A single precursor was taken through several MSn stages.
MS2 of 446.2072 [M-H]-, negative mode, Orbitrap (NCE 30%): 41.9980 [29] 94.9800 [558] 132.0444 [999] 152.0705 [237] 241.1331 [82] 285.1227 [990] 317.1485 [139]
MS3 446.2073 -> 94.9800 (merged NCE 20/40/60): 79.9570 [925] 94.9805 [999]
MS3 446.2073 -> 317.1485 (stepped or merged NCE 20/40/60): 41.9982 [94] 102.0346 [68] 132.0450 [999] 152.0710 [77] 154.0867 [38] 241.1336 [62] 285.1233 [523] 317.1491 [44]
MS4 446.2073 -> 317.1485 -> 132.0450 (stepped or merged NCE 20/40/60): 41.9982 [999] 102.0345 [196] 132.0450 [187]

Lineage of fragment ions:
C26H28N3O4- -(C9H7N)-> C17H21N2O4- -(C9H15NO3)-> C8H6NO-
Question: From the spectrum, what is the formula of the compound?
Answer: C26H29N3O4
Question: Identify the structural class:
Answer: Organic acids and derivatives / Carboxylic acids and derivatives
Question: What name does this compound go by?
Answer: EiM08-03966
Question: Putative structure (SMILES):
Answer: COC(=O)C(Cc1c[nH]c2ccccc12)NC(=O)C(CC(C)C)N1Cc2ccccc2C1=O
